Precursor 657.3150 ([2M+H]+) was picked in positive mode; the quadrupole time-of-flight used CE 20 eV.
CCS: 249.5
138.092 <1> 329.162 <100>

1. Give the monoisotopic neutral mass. 328.1535
2. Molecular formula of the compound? C17H20N4O3
3. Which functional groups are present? amide; lactam; methoxy; benzene ring; pyrazole
4. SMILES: COc1cccc2c(C(=O)NC3CCC(=O)NC3C3CC3)n[nH]c12
